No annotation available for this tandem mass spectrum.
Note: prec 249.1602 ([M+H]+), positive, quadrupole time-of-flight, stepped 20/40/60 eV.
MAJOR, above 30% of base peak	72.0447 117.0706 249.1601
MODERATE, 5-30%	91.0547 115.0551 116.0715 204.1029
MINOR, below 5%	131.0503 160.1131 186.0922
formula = C14H20N2O2
groups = urea, benzene ring, morpholine
smiles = CN(C)C(=O)N1CCOC(Cc2ccccc2)C1
